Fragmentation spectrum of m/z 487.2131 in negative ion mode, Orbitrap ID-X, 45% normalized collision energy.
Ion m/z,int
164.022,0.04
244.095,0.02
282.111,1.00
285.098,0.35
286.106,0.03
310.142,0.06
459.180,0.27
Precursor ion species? [M-H]-. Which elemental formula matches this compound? C23H32N6O4S. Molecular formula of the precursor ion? C23H31N6O4S-. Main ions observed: 459.180 C21H27N6O4S-. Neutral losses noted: C2H4 (ethylene) to 459.180. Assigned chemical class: Benzenesulfonamides. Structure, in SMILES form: c1(S(=O)(=O)N2CCN(CC)CC2)ccc(OCC)c(-c2nc(=O)c3c(C)nc(CCC)n3[nH]2)c1.
